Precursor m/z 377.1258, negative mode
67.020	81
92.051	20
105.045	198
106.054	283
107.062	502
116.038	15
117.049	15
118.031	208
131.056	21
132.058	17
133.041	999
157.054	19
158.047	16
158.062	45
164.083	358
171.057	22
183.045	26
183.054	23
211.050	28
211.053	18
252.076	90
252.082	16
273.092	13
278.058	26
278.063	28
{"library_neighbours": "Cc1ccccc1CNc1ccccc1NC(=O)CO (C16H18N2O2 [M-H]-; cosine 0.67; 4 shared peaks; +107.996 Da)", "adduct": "[M-H]-", "neutral_mass": "378.1328", "formula": "C20H18N4O4", "fragments": "164.083 C8H10N3O-; 133.041 C7H5N2O-; 107.062 C6H7N2-", "smiles": "CNC(=O)Nc1ccc(NC(=O)c2ccccc2NC(=O)c2ccco2)cc1", "instrument": "Bruker timsTOF Pro 2", "collision_energy": "60 eV", "ccs": "193.7"}
